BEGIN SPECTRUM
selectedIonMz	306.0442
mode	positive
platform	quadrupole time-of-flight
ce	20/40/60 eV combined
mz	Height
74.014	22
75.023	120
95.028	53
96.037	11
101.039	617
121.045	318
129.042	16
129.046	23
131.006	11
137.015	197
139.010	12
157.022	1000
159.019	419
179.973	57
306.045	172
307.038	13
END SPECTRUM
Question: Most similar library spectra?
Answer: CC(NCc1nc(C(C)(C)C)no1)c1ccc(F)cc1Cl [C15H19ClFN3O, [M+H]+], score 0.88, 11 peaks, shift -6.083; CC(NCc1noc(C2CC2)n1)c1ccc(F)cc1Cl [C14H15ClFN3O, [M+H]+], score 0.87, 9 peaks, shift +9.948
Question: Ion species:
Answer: [M+H-NH3]+
Question: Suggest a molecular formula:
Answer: C14H12ClFN4O2
Question: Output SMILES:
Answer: Clc1cc(F)ccc1CCNC(=O)c1nccnc1C(N)=O
